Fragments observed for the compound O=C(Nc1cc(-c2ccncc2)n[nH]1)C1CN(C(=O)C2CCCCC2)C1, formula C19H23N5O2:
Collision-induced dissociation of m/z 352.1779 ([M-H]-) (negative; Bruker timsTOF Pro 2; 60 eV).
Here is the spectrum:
strong (>30%): 159.0675 171.0680 185.0465
medium (5-30%): 169.0520
weak (<5%): 144.0545
CCS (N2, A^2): 199.6
